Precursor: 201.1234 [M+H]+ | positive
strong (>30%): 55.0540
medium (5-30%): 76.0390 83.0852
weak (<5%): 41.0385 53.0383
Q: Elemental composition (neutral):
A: C9H16N2O3
Q: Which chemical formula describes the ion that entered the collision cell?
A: C9H17N2O3+
Q: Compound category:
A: Carboxylic acids and derivatives
Q: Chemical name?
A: N-[(CYCLOHEXYLAMINO)CARBONYL]GLYCINE
Q: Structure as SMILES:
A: O=C(O)CNC(=O)NC1CCCCC1
Q: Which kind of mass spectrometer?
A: Orbitrap ID-X
Q: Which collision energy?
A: NCE 60%
